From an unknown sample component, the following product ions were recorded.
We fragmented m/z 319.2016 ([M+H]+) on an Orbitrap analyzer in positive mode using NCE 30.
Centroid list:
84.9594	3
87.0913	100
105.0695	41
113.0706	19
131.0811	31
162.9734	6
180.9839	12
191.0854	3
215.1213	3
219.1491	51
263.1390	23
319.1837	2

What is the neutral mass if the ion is [M+H]+? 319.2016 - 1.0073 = 318.1943 Da.
At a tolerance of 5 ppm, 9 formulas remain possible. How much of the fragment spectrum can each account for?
C18H26N2O3 -0.1 ppm, 91%
C16H28F2N2S +0.6 ppm, 56%
C11H26N8OS -2.2 ppm, 64%
C12H27N6O2P +3.2 ppm, 91%
C11H23FN8O2 +4.8 ppm, 83%
Tie-break: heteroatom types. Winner C18H26N2O3 (-0.1 ppm, RDBE 7); runner-up C12H27N6O2P needs more element kinds.
Breaking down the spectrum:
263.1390 C14H19N2O3+, loss of butene (C4H8)
219.1491 C13H19N2O+, loss of a Boc group, as isobutene + CO2 (C5H8O2)
131.0811 C5H11N2O2+, loss of C13H16O
113.0706 C5H9N2O+, loss of C13H18O2
105.0695 C8H9+, loss of C10H18N2O3
87.0913 C4H11N2+, loss of C14H16O3
Bond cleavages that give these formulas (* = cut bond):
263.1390 *OC(=O)N1CCN(C(=O)Cc2ccccc2C)CC1
219.1491 *N1CCN(C(=O)Cc2ccccc2C)CC1
131.0811 *OC(=O)N1CCN(*)CC1
105.0695 *Cc1ccccc1C
This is tert-butyl 4-(2-o-tolylacetyl)piperazine-1-carboxylate (C18H26N2O3): Cc1ccccc1CC(=O)N1CCN(C(=O)OC(C)(C)C)CC1
